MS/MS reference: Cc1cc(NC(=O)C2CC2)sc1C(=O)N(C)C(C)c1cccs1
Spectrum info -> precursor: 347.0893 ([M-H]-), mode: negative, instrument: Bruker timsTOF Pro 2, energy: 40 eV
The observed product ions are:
Abundant, above 30% of base peak at m/z 111.0148 [C5H5NS-] 178.0329 [C9H8NOS-] 179.0409 [C9H9NOS-].
Less abundant, 5-30% at m/z 108.0451 124.0233 [C6H6NS-] 138.0022 [C6H4NOS-] 164.0174 [C8H6NOS-] 193.0557 347.0887 [C17H19N2O2S2-].
Low abundance, below 5% at m/z 106.0297 110.0058 [C5H4NS-] 136.0649 139.0089 [C6H5NOS-] 145.0532 150.0385 [C8H8NS-] 207.0347 [C10H9NO2S-] 236.0624 [C11H12N2O2S-].
CCS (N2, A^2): 188.7
